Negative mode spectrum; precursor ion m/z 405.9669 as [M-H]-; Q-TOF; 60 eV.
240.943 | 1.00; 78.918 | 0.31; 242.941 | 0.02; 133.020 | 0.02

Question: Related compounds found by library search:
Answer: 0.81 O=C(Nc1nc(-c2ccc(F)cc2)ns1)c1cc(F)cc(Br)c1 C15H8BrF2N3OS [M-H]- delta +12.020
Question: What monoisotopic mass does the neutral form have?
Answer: 406.9739
Question: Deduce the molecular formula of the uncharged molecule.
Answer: C16H11BrFN3O2S
Question: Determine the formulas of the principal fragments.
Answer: 78.918 Br-
Question: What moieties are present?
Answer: amide, methoxy, benzene ring, aryl fluoride, aryl bromide
Question: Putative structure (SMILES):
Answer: COc1ccc(-c2nsc(NC(=O)c3cc(F)cc(Br)c3)n2)cc1
